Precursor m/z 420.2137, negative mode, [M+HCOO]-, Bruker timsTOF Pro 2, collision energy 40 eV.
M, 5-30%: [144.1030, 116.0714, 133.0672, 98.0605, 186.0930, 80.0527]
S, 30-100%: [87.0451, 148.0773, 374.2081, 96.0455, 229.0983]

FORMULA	C20H29N3O4
SMILES	CCOCC1CN(C(=O)NC2CC(=O)N(Cc3ccccc3)C2C)CCO1
